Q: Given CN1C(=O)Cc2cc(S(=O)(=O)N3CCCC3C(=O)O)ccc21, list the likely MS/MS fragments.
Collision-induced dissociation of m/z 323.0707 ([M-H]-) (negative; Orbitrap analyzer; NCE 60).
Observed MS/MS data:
dominant: 146.0606 [C9H8NO-]
intermediate: 63.9620 [O2S-]; 210.0224 [C9H8NO3S-]
minor: 70.9956; 120.0813 [C8H10N-]; 131.0370 [C8H5NO-]
